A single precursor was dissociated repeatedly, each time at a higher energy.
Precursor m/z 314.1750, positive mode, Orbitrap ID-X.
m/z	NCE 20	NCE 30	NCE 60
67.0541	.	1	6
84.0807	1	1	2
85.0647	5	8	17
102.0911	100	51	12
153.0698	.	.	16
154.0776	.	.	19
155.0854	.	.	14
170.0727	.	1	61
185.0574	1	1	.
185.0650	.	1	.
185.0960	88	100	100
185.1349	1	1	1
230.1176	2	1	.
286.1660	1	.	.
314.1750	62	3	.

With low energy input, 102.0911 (C5H12NO+) is the prominent product ion; with high energy input, 185.0960 (C13H13O+) is.
adduct	[M+H]+
formula	C19H23NO3
smiles	COc1ccc2cc(C(C)C(=O)NCC3CCCO3)ccc2c1
